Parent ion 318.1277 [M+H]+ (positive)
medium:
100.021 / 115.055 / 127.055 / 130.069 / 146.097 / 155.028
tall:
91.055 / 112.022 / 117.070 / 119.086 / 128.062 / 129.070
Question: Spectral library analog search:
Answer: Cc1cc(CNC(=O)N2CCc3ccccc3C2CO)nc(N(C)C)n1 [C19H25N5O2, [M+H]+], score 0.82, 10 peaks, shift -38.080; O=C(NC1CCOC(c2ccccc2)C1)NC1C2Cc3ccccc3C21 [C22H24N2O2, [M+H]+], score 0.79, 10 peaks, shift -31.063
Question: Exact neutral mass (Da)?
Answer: 317.1198
Question: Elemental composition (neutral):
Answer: C16H19N3O2S
Question: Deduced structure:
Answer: s1ccnc1CCNC(=O)N1CCc2ccccc2C1CO
Question: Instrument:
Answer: Bruker timsTOF Pro 2
Question: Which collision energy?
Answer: 60 eV
Question: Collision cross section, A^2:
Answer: 174.3
